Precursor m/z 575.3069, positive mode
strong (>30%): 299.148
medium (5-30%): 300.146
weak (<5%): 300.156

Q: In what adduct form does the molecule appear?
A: [2M+Na]+
Q: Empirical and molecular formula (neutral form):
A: C14H20N4O2
Q: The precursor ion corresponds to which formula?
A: C28H40N8NaO4+
Q: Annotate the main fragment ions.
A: 299.148 C14H20N4NaO2+
Q: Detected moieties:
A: amide, piperidine
Q: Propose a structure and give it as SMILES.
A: O=C(C1CC2CC2C1)N1CCC(c2nc(=O)[nH][nH]2)CC1
Q: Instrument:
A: Bruker timsTOF Pro 2
Q: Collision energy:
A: 20/40/60 eV combined
Q: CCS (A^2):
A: 225.3
